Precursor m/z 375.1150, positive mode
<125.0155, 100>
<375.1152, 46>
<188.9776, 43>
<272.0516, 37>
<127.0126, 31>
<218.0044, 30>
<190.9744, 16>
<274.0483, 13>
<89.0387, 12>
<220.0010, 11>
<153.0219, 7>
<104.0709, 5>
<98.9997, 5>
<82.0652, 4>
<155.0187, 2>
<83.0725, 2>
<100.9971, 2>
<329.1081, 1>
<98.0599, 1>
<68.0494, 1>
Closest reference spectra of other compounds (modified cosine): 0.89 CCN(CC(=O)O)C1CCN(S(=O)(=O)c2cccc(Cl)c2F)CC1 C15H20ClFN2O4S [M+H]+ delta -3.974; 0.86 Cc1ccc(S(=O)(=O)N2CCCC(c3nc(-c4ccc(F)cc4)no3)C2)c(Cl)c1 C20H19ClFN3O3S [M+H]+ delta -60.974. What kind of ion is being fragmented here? [M+H]+. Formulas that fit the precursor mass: C16H23ClN2O4S (+2.7 ppm), C16H23ClF4OS (-4.6 ppm), C18H24Cl2O4 (+6.8 ppm), C14H23ClN6S2 (-9.9 ppm); 139 CHNOPSFCl formulas within 10 ppm. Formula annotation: C16H23ClN2O4S. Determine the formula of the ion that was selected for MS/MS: C16H24ClN2O4S+. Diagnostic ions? 125.0155 = chlorobenzyl. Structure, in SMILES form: CCN(CC(=O)O)C1CCN(S(=O)(=O)c2cccc(C)c2Cl)CC1. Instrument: Bruker timsTOF Pro 2. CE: 20/40/60 eV combined. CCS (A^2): 182.3.
